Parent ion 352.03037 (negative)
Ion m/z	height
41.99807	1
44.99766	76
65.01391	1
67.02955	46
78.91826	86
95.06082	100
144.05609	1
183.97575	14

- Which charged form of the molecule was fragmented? [M+HCOO]-
- What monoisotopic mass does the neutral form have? 307.0320
- Molecular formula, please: C13H14BrN3O
- Main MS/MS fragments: 95.06082 C5H7N2-, 78.91826 Br-, 67.02955 C3H3N2-
- Anyone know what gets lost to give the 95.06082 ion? C9H8BrNO3
- Which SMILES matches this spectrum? CCn1cc(C(=O)Nc2ccc(Br)c(C)c2)cn1
- Which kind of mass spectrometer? Orbitrap ID-X
- Energy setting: NCE 60%
